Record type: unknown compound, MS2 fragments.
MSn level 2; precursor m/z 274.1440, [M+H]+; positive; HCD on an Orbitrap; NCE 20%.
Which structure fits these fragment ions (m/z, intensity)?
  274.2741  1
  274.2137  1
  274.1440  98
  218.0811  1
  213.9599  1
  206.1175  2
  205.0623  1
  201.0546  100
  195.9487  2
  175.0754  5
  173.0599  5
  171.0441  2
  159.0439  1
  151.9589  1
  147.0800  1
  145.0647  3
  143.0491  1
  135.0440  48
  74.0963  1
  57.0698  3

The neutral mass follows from [M+H]+ as 274.1440 - 1.0073 = 273.1367 Da.
Candidates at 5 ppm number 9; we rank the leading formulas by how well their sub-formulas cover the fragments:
C7H21FN5O3P +0.4 ppm, 97%
C16H19NO3 +0.8 ppm, 97%
C8H21ClFN5O2 -0.2 ppm, 64%
C14H21F2NS +1.6 ppm, 59%
C10H20N5O2P +4.6 ppm, 37%
Rather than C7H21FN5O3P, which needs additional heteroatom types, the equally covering C16H19NO3 is selected (+0.8 ppm, RDBE 8).
Given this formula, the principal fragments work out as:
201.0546 C12H9O3+, loss of C4H11N
175.0754 C11H11O2+, loss of C5H9NO
173.0599 C11H9O2+, loss of C5H11NO
145.0647 C10H9O+, loss of C6H11NO2
135.0440 C8H7O2+, loss of C8H13NO
Substructure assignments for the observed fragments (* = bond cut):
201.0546 *C(=O)C=CC=Cc1ccc2c(c1)OCO2
175.0754 *C=CC=Cc1ccc2c(c1)OCO2
173.0599 *C=CC=Cc1ccc2c(c1)OCO2
The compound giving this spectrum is Piperlonguminine, C16H19NO3, SMILES CC(C)CNC(=O)C=CC=Cc1ccc2c(c1)OCO2.
Classify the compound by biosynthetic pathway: Shikimates and Phenylpropanoids; Phenylpropanoids (C6-C3)
